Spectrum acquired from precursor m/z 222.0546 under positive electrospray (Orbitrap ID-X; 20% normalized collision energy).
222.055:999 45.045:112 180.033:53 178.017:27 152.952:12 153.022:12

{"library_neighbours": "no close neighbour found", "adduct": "[M+H]+", "formula": "C9H8ClN5", "class": "Triazines / Aminotriazines", "name": "Chlorazanil", "smiles": "Nc1ncnc(Nc2ccc(Cl)cc2)n1"}
